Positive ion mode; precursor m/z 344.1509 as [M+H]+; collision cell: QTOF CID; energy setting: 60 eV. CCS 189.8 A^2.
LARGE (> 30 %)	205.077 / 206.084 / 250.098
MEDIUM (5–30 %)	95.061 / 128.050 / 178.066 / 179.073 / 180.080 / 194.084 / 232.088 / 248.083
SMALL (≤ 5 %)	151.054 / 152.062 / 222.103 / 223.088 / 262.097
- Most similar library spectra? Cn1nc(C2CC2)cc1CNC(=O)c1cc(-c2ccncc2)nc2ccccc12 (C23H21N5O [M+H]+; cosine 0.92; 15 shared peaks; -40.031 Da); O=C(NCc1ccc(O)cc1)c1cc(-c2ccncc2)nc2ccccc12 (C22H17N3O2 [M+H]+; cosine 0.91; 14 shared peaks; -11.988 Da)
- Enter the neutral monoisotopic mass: 343.1433
- Which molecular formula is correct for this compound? C20H17N5O
- Peak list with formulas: 250.098 C15H12N3O+; 232.088 C15H10N3+; 206.084 C14H10N2+; 205.077 C14H9N2+; 95.061 C5H7N2+
- What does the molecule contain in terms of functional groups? amide; benzene ring; pyridine; pyrazole
- SMILES: N(Cc1ccnn1C)C(=O)c1cc(-c2ccncc2)nc2ccccc12
- What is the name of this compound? N-[(1-methyl-1H-pyrazol-5-yl)methyl]-2-(pyridin-4-yl)quinoline-4-carboxamide
